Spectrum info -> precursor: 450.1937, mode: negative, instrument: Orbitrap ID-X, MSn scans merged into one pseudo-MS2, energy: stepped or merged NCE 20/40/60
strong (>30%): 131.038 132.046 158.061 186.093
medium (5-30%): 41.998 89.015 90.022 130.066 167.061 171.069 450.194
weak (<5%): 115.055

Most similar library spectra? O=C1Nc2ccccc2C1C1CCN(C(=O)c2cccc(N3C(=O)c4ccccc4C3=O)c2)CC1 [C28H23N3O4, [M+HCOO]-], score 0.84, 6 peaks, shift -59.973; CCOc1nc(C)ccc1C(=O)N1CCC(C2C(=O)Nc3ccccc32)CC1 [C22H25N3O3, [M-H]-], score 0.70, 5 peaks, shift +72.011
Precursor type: [M-H]-
State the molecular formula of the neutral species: C27H25N5O2
Assigned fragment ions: 158.061 C10H8NO-, 132.046 C8H6NO-, 131.038 C8H5NO-
Substructure-indicative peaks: 41.998 = cyanate
Calculate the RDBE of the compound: 18
2D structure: Cc1nn(-c2ccccc2)c2nc(C(=O)N3CCC(C4C(=O)Nc5ccccc54)CC3)ccc12
